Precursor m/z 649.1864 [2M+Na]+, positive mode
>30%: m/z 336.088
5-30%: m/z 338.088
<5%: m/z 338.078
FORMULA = C14H19NO5S
INSTRUMENT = Bruker timsTOF Pro 2
COLLISION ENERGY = 20 eV
CCS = 253.1
